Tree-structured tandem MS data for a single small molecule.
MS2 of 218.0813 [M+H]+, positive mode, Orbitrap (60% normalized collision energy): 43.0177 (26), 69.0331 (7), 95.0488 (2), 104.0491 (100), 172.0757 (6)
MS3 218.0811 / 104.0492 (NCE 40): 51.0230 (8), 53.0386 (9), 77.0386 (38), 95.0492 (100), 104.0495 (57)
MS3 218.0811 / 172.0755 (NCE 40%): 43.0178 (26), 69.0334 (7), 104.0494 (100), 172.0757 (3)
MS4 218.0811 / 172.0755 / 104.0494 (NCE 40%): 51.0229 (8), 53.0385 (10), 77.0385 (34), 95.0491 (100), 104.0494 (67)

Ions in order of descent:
C12H12NO3+, minus CH2O2 gives C11H10NO+
Give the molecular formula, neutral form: C12H11NO3
What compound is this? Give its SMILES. C(C(=O)O)c1nc(-c2ccccc2)oc1C
Compound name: 2-(5-methyl-2-phenyl-1,3-oxazol-4-yl)acetic acid
